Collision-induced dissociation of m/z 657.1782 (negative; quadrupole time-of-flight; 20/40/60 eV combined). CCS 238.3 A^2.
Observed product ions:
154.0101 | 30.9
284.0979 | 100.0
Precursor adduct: [2M-H]-. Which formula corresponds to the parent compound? C14H19NO6S. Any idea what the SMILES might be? CN(CC1COCCO1)S(=O)(=O)c1ccc(CC(=O)O)cc1.
